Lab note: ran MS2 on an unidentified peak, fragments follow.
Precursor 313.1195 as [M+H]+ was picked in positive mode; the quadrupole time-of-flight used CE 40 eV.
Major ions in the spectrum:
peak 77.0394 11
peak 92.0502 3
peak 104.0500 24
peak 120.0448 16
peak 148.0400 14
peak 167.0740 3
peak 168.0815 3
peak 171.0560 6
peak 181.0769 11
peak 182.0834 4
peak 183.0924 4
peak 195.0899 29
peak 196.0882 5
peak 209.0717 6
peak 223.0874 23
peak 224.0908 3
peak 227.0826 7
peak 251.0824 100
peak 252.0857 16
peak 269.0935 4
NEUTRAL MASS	312.1110
PRECURSOR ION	C17H17N2O4+
FRAGMENTS	251.0824 C15H11N2O2+; 223.0874 C14H11N2O+; 181.0769 C12H9N2+
DIAGNOSTIC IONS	77.0394 = phenyl
FORMULA	C17H16N2O4
RDBE	11
GROUPS	ester, alcohol, benzene ring, furan, pyrazole
SMILES	Cc1ccc(-c2nn(-c3ccccc3)cc2C(=O)OCCO)o1
